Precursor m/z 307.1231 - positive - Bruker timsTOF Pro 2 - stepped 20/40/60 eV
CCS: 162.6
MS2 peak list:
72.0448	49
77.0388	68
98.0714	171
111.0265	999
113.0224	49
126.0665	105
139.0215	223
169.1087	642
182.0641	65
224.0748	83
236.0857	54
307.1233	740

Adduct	[M+H]+
Neutral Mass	306.1150
Formula	C14H18N4O2S
Smiles	Cc1n[nH]c(C2CN(C(=O)Cc3ccc(C)s3)CCO2)n1
